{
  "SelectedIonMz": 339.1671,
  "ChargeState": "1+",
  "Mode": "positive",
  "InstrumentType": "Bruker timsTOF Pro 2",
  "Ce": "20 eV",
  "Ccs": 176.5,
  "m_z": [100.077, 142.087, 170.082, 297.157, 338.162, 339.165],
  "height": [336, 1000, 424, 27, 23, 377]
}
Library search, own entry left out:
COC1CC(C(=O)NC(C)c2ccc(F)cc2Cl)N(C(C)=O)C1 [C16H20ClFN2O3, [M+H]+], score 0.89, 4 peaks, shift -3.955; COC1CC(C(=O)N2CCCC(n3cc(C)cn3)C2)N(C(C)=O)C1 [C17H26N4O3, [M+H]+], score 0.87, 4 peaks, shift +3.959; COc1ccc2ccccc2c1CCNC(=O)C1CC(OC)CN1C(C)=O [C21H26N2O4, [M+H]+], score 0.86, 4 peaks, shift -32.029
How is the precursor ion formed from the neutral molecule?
[M+H]+
Computed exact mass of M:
338.1590
Formula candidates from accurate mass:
C11H18F4N8 (+2.3 ppm), C15H22N4O5 (+2.4 ppm), C14H27ClN2O5 (-3.0 ppm), C15H23ClN6O (-7.0 ppm); 44 CHNOPSFCl formulas within 10 ppm
Neutral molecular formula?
C15H22N4O5
Determine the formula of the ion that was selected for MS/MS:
C15H23N4O5+
What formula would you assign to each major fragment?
170.082 C8H12NO3+; 142.087 C7H12NO2+; 100.077 C5H10NO+
What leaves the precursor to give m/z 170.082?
C7H11N3O2
Candidate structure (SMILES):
COC1CC(C(=O)N2CC(OCc3nc(C)no3)C2)N(C(C)=O)C1
